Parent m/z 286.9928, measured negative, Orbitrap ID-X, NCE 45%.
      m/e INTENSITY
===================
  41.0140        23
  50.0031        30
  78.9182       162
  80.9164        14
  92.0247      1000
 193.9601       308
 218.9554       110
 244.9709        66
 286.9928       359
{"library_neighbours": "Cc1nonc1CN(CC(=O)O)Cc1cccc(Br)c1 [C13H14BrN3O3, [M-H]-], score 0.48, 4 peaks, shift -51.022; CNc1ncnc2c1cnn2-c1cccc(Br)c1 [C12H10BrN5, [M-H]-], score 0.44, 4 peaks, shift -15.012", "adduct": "[M-H]-", "formula": "C12H9BrN4", "fragments": "193.9601 C8H5BrN-; 92.0247 C4H2N3-; 78.9182 Br-", "class": "Organoheterocyclic compounds > Indoles and derivatives", "np_class": "Alkaloids / Histidine alkaloids / Imidazole alkaloids", "smiles": "[nH]1cc(-c2ccnc(N)n2)c2cc(Br)ccc12", "name": "4-(5-bromo-1H-indol-3-yl)pyrimidin-2-amine", "reported_from": "Aplidium meridianum"}
